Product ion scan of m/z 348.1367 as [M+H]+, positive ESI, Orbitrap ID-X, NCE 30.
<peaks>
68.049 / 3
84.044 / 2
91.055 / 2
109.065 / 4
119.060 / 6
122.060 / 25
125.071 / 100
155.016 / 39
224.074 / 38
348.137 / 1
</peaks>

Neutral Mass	347.1304
Candidate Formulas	C10H15F6N7 (+0.3 ppm), C17H24ClF2NS (+2.4 ppm), C17H21N3O3S (-2.7 ppm), C15H20F3N3OS (+4.3 ppm), C10H21N9OS2 (-4.7 ppm); 36 CHNOPSFCl formulas within 5 ppm
Formula	C17H21N3O3S
Smiles	Cc1ccc(S(=O)(=O)N2CCC(Oc3cc(C)nc(C)n3)C2)cc1
